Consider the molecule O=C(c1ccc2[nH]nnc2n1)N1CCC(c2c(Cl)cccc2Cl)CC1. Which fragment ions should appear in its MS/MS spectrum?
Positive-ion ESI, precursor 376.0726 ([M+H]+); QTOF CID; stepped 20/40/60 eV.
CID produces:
119.0357:100 119.0244:97 376.0737:82 230.0499:32 348.0682:27 147.0311:20 228.0345:11 188.1081:9
Ion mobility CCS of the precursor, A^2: 188.3
